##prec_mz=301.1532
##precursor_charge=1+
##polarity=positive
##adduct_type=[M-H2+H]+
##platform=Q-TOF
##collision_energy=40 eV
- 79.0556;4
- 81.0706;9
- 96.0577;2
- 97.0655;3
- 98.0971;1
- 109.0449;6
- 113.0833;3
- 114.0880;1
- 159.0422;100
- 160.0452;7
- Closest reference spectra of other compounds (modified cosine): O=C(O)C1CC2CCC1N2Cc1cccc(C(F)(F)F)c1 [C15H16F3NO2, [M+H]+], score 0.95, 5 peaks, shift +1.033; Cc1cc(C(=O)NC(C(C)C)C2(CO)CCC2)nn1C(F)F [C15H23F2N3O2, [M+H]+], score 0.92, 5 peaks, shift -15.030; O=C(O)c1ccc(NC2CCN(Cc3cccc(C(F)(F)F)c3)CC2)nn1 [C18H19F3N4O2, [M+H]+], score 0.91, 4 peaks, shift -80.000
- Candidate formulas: C15H21F3N2O (+3.2 ppm), C15H24F2N2S (-4.1 ppm), C9H23FN4O6 (+4.7 ppm), C17H22N2O3 (-4.9 ppm); 22 CHNOPSFCl formulas within 10 ppm
- what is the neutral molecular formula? C15H21F3N2O
- formula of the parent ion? C15H20F3N2O+
- Determine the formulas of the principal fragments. 159.0422 C8H6F3+, 109.0449 C7H6F+, 81.0706 C6H9+
- Which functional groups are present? amide, primary amine, benzene ring, trifluoromethyl
- Proposed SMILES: CC(C)CC(CN)C(=O)NCc1ccc(C(F)(F)F)cc1
